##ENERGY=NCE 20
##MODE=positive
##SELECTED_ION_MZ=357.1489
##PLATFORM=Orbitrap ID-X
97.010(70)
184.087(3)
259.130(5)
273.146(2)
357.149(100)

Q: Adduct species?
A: [M+H]+
Q: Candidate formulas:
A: C13H25FN2O6S (-0.3 ppm), C17H20N6OS (-0.9 ppm), C15H30FO2PS2 (+2.1 ppm), C10H22F5N4O2P (+4.4 ppm); 42 CHNOPSFCl formulas within 5 ppm
Q: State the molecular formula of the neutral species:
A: C17H20N6OS
Q: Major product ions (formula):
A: 259.130 C12H15N6O+, 97.010 C5H5S+
Q: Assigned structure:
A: Cn1ncc2c(N3CCCCC3)nc(C(=O)NCc3cccs3)nc21
